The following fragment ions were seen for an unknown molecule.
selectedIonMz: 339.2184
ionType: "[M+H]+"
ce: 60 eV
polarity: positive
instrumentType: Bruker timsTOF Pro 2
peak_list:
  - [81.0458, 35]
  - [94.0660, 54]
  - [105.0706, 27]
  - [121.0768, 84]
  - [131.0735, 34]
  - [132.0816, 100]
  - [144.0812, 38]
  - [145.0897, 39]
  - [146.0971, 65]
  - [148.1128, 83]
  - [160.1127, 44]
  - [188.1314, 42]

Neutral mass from [M+H]+: 339.2184 - 1.0073 = 338.2111 Da.
Accurate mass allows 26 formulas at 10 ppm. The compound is C20H26N4O (+1.4 ppm, 10 rings plus double bonds).
How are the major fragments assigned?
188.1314 C12H16N2+, loss of C8H11N2O
160.1127 C11H14N+, loss of C9H13N3O
148.1128 C10H14N+, loss of C10H13N3O
146.0971 C10H12N+, loss of C10H15N3O
145.0897 C10H11N+, loss of C10H16N3O
144.0812 C10H10N+, loss of C10H17N3O
132.0816 C9H10N+, loss of C11H17N3O
121.0768 C7H9N2+, loss of C13H18N2O
94.0660 C6H8N+, loss of C14H19N3O
Assign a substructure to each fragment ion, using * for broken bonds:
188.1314 *N1CCN(c2cccc(C)c2C)CC1
121.0768 *C1CCc2cncn2C1
Identified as Cc1cccc(N2CCN(C(=O)C3CCc4cncn4C3)CC2)c1C (molecular formula C20H26N4O).
